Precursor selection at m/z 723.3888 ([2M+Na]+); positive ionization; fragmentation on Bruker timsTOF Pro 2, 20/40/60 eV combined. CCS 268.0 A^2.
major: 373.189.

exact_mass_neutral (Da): 350.1994. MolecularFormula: C22H26N2O2. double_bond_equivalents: 11.
